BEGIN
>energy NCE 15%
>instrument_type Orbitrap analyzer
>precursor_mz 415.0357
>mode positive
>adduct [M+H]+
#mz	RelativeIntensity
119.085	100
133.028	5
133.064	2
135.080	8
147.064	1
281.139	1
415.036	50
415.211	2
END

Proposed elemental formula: C19H12Cl2N4O3
